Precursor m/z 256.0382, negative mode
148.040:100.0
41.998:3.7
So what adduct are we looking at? [M+Cl]-
Candidate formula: C11H11NO4
Double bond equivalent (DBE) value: 7
Structure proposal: Cc1ccc2oc(=O)n(CCC(=O)O)c2c1
Instrument: Orbitrap ID-X
Which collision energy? NCE 60%
